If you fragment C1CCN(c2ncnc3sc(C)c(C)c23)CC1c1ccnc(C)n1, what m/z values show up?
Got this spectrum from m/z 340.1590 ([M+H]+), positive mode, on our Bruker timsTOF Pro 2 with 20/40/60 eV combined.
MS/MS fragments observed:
340.161=100% = C18H22N5S+, 161.108=29% = C10H13N2+, 146.085=14% = C9H10N2+, 135.093=13% = C8H11N2+, 145.077=9% = C9H9N2+, 218.076=8% = C11H12N3S+, 206.076=6% = C10H12N3S+, 163.033=5% = C8H7N2S+
